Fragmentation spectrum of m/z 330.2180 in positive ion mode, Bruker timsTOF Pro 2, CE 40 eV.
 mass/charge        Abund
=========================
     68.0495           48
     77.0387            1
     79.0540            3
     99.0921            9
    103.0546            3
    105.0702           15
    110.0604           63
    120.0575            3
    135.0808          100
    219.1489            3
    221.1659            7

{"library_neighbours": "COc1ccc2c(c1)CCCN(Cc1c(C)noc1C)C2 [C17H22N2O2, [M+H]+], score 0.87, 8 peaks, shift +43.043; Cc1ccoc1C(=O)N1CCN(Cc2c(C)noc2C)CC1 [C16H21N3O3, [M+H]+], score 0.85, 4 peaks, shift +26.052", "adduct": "[M+H]+", "neutral_mass": "329.2103", "candidate_formulas": "C10H29FN7O2P (+0.9 ppm), C19H27N3O2 (+1.2 ppm), C13H29F2N3O4 (-5.7 ppm), C11H28FN5O5 (+10.0 ppm); 20 CHNOPSFCl formulas within 10 ppm", "formula": "C19H27N3O2", "fragments": "221.1659 C13H21N2O+; 219.1489 C13H19N2O+; 135.0808 C9H11O+; 110.0604 C6H8NO+; 105.0702 C8H9+; 99.0921 C5H11N2+; 68.0495 C4H6N+", "smiles": "COc1ccc(CCN2CCN(Cc3c(C)noc3C)CC2)cc1"}
